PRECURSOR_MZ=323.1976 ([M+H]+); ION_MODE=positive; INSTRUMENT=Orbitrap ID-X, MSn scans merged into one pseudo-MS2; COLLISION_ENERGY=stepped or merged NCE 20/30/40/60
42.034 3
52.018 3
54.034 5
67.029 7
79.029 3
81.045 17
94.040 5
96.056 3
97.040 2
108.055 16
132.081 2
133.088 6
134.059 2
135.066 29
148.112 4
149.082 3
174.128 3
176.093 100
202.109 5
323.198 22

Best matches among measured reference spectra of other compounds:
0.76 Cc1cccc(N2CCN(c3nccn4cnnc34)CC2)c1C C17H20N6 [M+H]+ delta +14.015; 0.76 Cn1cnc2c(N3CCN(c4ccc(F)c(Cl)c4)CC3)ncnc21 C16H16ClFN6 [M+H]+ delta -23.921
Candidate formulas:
C10H23F5N6 (-0.3 ppm), C18H22N6 (-0.8 ppm), C15H31FN2S2 (-2.9 ppm), C15H23FN6O (-4.4 ppm); 12 CHNOPSFCl formulas within 5 ppm
What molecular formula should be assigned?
C18H22N6
Exercise: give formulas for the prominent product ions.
202.109 C10H12N5+; 176.093 C8H10N5+; 135.066 C6H7N4+; 133.088 C9H11N+; 81.045 C4H5N2+
Functional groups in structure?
aniline nitrogen; benzene ring; piperazine
SMILES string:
Cc1cccc(N2CCN(c3nccn4c(C)nnc34)CC2)c1C
